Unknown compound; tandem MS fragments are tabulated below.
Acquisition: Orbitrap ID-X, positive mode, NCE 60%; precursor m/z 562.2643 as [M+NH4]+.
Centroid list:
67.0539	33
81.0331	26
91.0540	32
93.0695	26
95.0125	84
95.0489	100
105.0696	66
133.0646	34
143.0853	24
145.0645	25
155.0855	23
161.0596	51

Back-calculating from [M+NH4]+, 562.2643 - 18.0338 yields a neutral mass of 544.2305 Da.
Accurate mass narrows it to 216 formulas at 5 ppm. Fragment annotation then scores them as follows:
C27H38F2O7S -0.3 ppm, 100%
C23H29FN10O5 -0.3 ppm, 100%
C29H36O10 -0.7 ppm, 100%
C25H32F4N4O5 -0.8 ppm, 100%
C24H37ClN4O8 +0.9 ppm, 100%
Coverage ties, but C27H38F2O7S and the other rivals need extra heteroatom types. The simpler C29H36O10 is right (-0.7 ppm; RDBE 12).
Diagnostic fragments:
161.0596 C10H9O2+, loss of C19H31NO8
133.0646 C9H9O+, loss of C20H31NO9
105.0696 C8H9+, loss of C21H31NO10
95.0489 C6H7O+, loss of C23H33NO9
95.0125 C5H3O2+, loss of C24H37NO8
91.0540 C7H7+, loss of C22H33NO10
67.0539 C5H7+, loss of C24H33NO10
The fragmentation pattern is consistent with CC1(C)OCC2(C=CC(=O)OC)C1C(O)C(OC(C)=O)C1(C)C2CCC2(C)C(c3ccoc3)OC(=O)C3OC321, formula C29H36O10.
What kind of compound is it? Lipids and lipid-like molecules > Steroids and steroid derivatives > Steroid lactones
